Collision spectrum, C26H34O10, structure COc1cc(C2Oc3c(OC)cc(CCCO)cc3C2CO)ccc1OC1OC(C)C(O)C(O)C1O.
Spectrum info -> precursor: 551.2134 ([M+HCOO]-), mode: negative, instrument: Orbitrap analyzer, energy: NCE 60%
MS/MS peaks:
[44.9978 82 | 93.0342 100 | 121.0292 47 | 137.0241 70 | 153.0551 32 | 173.0449 53 | 197.0442 14]
